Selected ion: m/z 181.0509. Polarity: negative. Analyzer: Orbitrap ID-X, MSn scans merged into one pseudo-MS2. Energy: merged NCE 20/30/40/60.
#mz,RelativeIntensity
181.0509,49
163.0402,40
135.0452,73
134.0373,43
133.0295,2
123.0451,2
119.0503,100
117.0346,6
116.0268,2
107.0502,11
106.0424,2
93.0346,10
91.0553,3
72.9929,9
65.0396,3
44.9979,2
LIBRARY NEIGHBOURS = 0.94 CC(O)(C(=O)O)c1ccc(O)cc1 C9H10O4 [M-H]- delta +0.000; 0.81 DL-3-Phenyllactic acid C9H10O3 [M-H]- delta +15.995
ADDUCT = [M-H]-
CANDIDATE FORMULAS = C9H10O4 (+1.5 ppm), C7H12F2OS (+2.7 ppm), C6H11FO5 (-4.8 ppm)
FORMULA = C9H10O4
FRAGMENTS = 163.0402 C9H7O3-; 135.0452 C8H7O2-; 119.0503 C8H7O-; 117.0346 C8H5O-; 107.0502 C7H7O-; 93.0346 C6H5O-; 72.9929 C2HO3-
NEUTRAL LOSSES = H2O (water) to 163.0402, CH2O2 (formic acid (or H2O + CO)) to 135.0452
CLASS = Phenylpropanoids and polyketides > Phenylpropanoic acids
NAME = (+-)-3-(4-Hydroxyphenyl)lactic acid
SMILES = O=C(O)C(O)Cc1ccc(O)cc1
REPORTED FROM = Homo sapiens
